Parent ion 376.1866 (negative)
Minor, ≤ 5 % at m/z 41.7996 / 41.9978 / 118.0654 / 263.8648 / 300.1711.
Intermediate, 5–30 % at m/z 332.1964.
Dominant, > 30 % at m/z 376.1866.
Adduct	[M-H]-
Formula	C19H27N3O5
Smiles	COc1cc(C(=O)O)ccc1CCNC(=O)C1CCN(C(=O)N(C)C)CC1
Instrument	Orbitrap ID-X
Collision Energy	NCE 20%
